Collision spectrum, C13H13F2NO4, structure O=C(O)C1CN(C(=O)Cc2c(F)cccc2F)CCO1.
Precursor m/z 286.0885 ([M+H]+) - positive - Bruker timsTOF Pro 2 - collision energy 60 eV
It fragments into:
86.061[7] = C4H8NO+
101.020[10]
107.030[6]
127.036[100] = C7H5F2+
CCS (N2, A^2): 154.8
